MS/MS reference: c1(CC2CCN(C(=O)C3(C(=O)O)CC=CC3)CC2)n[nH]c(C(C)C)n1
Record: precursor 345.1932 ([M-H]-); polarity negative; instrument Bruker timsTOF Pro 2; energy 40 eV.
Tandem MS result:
strong (>30%): 190.1353 [C11H16N3-] 207.1620 [C11H19N4-] 301.2037 [C17H25N4O-]
medium (5-30%): 123.0803 178.1350 [C10H16N3-]
weak (<5%): 110.0610 [C6H8NO-] 163.1120 [C11H15O-]
